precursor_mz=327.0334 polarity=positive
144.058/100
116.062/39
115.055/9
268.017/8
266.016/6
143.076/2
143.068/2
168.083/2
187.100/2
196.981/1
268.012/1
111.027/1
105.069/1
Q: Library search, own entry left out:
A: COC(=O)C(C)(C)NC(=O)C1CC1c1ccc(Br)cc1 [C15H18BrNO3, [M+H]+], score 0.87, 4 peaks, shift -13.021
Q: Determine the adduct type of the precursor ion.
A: [M+H]+
Q: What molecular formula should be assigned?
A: C13H15BrN2O3
Q: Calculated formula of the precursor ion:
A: C13H16BrN2O3+
Q: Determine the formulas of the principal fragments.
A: 266.016 C12H13BrNO+, 144.058 C10H8O+, 116.062 C9H8+, 115.055 C9H7+
Q: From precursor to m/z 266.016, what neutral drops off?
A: CH3NO2
Q: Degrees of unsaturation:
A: 7
Q: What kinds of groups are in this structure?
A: amide; carbamate; benzene ring; aryl bromide
Q: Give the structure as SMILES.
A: NC(=O)OCCNC(=O)C1CC1c1cccc(Br)c1
Q: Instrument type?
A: Bruker timsTOF Pro 2
Q: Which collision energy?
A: 40 eV
Q: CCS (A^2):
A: 171.7
